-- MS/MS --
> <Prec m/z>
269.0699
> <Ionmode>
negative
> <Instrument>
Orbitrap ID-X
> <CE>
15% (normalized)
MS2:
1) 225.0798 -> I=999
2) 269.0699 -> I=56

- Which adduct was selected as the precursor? [M-H]-
- Composition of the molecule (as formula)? C12H15ClN2O3
- Determine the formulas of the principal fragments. 225.0798 C11H14ClN2O-
- Ring/double-bond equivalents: 6
- What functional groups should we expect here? carboxylic acid, urea, benzene ring, aryl chloride
- Structure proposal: CC(C)(C)NC(=O)Nc1ccc(Cl)c(C(=O)O)c1
